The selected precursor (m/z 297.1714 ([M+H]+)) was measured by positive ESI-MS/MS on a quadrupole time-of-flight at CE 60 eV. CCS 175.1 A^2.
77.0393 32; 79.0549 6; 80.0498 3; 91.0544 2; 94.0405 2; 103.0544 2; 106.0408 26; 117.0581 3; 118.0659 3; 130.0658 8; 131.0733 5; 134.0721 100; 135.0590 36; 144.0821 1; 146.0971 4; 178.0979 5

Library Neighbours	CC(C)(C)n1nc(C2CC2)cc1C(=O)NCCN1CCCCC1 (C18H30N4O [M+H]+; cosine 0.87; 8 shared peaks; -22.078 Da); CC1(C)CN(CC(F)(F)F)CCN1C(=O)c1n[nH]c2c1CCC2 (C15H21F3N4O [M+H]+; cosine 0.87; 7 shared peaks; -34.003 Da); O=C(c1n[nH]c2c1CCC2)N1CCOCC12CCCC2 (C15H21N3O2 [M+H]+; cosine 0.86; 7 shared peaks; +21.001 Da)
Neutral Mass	296.1637
Candidate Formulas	C17H20N4O (+1.4 ppm), C9H24N6O3S (+3.6 ppm), C13H28O5S (-5.5 ppm), C10H17FN10 (+6.6 ppm), C10H25N4O4P (+9.4 ppm); 20 CHNOPSFCl formulas within 10 ppm
Formula	C17H20N4O
Precursor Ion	C17H21N4O+
Smiles	O=C(NCCN1CCc2ccccc21)c1cc(C2CC2)[nH]n1
